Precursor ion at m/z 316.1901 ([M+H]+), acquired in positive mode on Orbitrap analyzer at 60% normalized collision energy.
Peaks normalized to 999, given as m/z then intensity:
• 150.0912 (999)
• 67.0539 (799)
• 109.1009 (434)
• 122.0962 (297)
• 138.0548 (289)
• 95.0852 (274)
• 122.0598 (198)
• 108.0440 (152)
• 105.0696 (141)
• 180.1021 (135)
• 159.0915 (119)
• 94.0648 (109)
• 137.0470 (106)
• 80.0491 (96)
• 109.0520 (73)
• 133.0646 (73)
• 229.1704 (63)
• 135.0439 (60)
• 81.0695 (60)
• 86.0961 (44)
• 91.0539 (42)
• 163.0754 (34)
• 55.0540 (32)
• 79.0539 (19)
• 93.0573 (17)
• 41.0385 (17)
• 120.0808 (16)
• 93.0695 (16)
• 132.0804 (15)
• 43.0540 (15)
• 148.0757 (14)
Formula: C19H25NO3
Top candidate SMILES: CCCc1cc2c(cc1NC(=O)CC1CC3CCC1C3)OCO2
